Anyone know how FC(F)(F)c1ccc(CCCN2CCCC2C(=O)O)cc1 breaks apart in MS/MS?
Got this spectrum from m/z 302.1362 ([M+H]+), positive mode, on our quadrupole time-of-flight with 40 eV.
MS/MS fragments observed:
256.1316 100
159.0421 95
84.0821 39
109.0456 3
167.0673 3
70.0664 3
